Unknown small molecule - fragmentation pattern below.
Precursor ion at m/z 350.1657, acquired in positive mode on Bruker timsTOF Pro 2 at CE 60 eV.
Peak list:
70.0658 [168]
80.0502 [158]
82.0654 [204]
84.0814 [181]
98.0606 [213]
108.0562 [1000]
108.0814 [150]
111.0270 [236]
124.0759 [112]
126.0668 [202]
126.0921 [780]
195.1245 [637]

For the [M+H]+ case the neutral comes to 350.1657 - 1.0073 = 349.1584 Da.
Against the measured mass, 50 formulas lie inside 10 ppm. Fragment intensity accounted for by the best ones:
C11H18F3N9O -0.6 ppm, 100%
C16H23N5O2S +3.4 ppm, 100%
C12H23N5O7 -3.8 ppm, 100%
C18H21F2N3O2 -5.0 ppm, 100%
C13H19N9O3 -7.6 ppm, 100%
Coverage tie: C16H23N5O2S and C12H23N5O7. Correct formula C16H23N5O2S, mass error +3.4 ppm, RDBE 8.
Fragment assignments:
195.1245 C9H15N4O+, loss of C7H9NOS
126.0921 C7H12NO+, loss of C9H12N4OS
126.0668 C5H8N3O+, loss of C11H16N2OS
111.0270 C6H7S+, loss of C10H17N5O2
108.0562 C5H6N3+, loss of C11H18N2O2S
98.0606 C5H8NO+, loss of C11H16N4OS
84.0814 C5H10N+, loss of C11H14N4O2S
82.0654 C5H8N+, loss of C11H16N4O2S
70.0658 C4H8N+, loss of C12H16N4O2S
Annotation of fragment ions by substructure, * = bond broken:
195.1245 *C(C)N1CCOC(Cn2cncn2)C1
126.0921 *CC1CN(C(*)C)CCO1
111.0270 *CCc1cccs1
108.0562 *CC(*)Cn1cncn1
Our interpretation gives N-[2-(thiophen-2-yl)ethyl]-2-{2-[(1H-1,2,4-triazol-1-yl)methyl]morpholin-4-yl}propanamide (C16H23N5O2S): CC(C(=O)NCCc1cccs1)N1CCOC(Cn2cncn2)C1
